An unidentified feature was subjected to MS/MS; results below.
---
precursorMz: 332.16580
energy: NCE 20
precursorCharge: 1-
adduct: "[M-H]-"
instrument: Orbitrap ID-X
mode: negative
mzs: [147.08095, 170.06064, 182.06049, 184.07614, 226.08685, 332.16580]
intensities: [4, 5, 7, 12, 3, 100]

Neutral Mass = 333.1729
Precursor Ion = C22H22NO2-
Fragments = 226.08685 C14H12NO2-, 184.07614 C12H10NO-, 182.06049 C12H8NO-, 170.06064 C11H8NO-, 147.08095 C10H11O-
Formula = C22H23NO2
Rdbe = 12
Groups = amide; alcohol; benzene ring
Smiles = c1ccc(C(=O)NCC(C)(O)CCc2ccccc2)c2ccccc12
